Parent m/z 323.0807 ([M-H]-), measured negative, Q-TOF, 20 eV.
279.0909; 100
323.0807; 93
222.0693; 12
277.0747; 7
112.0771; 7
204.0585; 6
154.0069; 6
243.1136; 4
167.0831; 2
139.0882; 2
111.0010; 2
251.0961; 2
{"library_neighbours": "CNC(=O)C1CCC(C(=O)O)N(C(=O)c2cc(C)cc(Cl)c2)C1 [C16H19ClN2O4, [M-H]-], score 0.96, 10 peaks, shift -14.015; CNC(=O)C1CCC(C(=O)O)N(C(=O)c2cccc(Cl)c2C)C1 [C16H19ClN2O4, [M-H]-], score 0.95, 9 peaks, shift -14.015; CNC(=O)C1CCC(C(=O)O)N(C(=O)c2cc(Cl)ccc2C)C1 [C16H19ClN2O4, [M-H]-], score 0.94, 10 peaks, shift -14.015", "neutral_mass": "324.0877", "formula": "C15H17ClN2O4", "rdbe": "8", "smiles": "CNC(=O)C1CCC(C(=O)O)N(C(=O)c2ccc(Cl)cc2)C1"}
